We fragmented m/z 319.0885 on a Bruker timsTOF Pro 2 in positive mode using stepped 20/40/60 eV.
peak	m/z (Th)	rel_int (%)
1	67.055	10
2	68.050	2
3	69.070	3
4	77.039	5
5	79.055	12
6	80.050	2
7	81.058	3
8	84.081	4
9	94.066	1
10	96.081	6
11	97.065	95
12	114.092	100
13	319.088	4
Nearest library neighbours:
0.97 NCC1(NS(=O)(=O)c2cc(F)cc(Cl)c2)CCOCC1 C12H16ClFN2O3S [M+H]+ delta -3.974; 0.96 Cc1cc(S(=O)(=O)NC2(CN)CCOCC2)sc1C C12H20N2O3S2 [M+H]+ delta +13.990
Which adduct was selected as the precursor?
[M+H]+
So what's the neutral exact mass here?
318.0805
Formulas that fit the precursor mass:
C21H15ClO (+0.3 ppm), C13H19ClN2O3S (+2.3 ppm), C10H23ClN2O3S2 (-8.3 ppm), C11H18F3O5P (-10.0 ppm); 77 CHNOPSFCl formulas within 10 ppm
Composition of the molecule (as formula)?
C13H19ClN2O3S
Composition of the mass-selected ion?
C13H20ClN2O3S+
Diagnostic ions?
77.039 = phenyl
Compound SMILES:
Cc1ccc(Cl)c(S(=O)(=O)NC2(CN)CCOCC2)c1
